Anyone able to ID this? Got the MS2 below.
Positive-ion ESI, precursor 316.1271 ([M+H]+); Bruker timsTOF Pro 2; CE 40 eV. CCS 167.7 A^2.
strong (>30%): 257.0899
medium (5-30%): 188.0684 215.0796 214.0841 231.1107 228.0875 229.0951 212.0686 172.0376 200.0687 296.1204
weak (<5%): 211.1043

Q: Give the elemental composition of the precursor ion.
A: C14H17F3N3O2+
Q: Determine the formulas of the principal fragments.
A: 257.0899 C12H12F3N2O+, 231.1107 C11H14F3N2+, 215.0796 C10H10F3N2+, 214.0841 C11H11F3N+, 188.0684 C9H9F3N+
Q: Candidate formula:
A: C14H16F3N3O2
Q: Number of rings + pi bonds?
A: 7
Q: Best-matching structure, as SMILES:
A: NC(=O)CC(=O)N1CCN(c2ccc(C(F)(F)F)cc2)CC1
